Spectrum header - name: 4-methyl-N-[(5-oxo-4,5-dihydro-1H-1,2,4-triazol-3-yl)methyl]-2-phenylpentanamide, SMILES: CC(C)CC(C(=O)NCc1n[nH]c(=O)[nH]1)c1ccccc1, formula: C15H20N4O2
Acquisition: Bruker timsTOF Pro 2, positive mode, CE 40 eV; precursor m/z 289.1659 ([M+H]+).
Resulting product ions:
>30%: 91.054 [C7H7+] | 5-30%: 98.035 [C3H4N3O+],105.070 [C8H9+],115.062 [C3H7N4O+]
Ion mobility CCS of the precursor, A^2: 175.0
